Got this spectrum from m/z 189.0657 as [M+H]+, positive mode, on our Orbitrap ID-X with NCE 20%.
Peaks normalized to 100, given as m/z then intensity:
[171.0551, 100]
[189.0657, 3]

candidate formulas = C10H8N2O2 (-0.8 ppm), C7H12ClF3 (+2.5 ppm), C5H9ClN6 (+3.7 ppm)
formula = C10H8N2O2
name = 2-(1H-pyrazol-1-yl)benzoic acid
smiles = O=C(O)c1ccccc1-n1cccn1
